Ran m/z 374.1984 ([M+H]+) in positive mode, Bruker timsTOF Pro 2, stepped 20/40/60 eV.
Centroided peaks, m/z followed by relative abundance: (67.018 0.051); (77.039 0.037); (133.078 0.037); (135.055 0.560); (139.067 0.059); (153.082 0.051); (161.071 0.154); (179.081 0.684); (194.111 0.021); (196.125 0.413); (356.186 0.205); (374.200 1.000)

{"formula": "C19H24FN5O2", "smiles": "CC1Cc2c(C(=O)N3CCCN(c4cncc(F)c4)CC3)n[nH]c2C(C)O1"}
